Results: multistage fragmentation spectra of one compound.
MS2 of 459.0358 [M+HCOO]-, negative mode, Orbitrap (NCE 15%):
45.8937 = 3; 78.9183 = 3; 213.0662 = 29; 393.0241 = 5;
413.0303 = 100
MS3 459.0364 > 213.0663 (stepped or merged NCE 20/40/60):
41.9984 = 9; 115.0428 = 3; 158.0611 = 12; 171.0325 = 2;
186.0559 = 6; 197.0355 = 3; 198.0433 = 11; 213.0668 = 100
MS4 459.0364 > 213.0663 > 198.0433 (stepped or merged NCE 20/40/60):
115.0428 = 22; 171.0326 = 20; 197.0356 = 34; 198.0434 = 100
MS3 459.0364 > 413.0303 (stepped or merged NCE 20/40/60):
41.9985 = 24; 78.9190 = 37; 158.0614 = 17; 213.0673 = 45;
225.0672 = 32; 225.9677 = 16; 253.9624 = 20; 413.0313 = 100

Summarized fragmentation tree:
C21H17BrFN2O4- -(C9H8BrFO2)-> C12H9N2O2- -(CH3)-> C11H6N2O2-
C21H17BrFN2O4- -(CH2O2)-> C20H15BrFN2O2-
Formula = C20H16BrFN2O2
Smiles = c1(=O)c2ccccc2c(C(=O)NC2CC2c2ccc(Br)c(F)c2)cn1C
